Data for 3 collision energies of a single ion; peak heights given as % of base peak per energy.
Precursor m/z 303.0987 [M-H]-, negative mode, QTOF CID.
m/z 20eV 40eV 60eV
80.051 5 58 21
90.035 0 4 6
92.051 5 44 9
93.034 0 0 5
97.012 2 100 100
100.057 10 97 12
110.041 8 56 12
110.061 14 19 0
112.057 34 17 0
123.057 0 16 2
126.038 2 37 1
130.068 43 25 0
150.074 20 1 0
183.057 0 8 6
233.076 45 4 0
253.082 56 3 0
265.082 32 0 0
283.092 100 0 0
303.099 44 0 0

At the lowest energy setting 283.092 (C13H16FN2O2S-) is the base peak; at the highest, 97.012 (C5H5S-) is.
Fragments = 283.092 C13H16FN2O2S-; 253.082 C12H14FN2OS-; 233.076 C12H13N2OS-; 150.074 C6H10F2NO-; 130.068 C6H9FNO-; 126.038 C6H8NS-; 123.057 C6H7N2O-; 112.057 C6H7FN-
Formula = C13H18F2N2O2S
Smiles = Cc1ccc(CNC(=O)N2CCC(F)(F)C(CO)C2)s1
